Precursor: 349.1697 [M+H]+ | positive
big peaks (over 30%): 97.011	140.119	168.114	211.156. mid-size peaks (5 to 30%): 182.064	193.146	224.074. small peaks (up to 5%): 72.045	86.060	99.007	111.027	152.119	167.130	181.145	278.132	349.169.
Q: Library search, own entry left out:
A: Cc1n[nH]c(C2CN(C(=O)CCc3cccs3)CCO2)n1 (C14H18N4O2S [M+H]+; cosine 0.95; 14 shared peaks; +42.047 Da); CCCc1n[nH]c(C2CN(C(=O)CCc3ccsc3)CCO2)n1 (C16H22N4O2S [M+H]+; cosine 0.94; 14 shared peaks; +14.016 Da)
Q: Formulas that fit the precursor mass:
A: C11H23F3N4O5 (+1.1 ppm), C17H24N4O2S (+1.2 ppm), C17H21FN4O3 (+7.6 ppm), C13H20N10S (+8.9 ppm), C14H25ClF4N2O (+9.4 ppm); 57 CHNOPSFCl formulas within 10 ppm
Q: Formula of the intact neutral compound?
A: C17H24N4O2S
Q: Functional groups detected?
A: amide; morpholine; thiophene
Q: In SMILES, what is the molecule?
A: c1(C(C)(C)C)n[nH]c(C2CN(C(=O)CCc3cccs3)CCO2)n1
Q: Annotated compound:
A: 1-[2-(3-tert-butyl-1H-1,2,4-triazol-5-yl)morpholin-4-yl]-3-(thiophen-2-yl)propan-1-one
Q: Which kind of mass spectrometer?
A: Bruker timsTOF Pro 2
Q: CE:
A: 40 eV
Q: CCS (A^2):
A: 176.0
